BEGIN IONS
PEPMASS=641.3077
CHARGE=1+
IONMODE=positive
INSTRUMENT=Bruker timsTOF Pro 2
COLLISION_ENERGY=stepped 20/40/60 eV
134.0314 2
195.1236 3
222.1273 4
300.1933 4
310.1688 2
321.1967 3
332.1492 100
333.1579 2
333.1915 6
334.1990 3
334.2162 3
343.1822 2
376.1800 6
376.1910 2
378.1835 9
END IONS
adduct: [2M+Na]+
neutral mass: 309.1590
formula: C17H19N5O
smiles: Cc1cc(C)n(-c2ccc(C(C)NC(=O)c3cnc[nH]3)cc2)n1
